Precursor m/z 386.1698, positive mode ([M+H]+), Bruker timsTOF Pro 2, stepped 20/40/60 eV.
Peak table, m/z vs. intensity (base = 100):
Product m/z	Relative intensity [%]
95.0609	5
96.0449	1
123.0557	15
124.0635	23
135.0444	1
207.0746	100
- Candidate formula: C18H22F3N3O3
- Suggested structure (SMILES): CCN(Cc1ccc2c(c1)OCO2)Cc1c(C)nn(C)c1OCC(F)(F)F
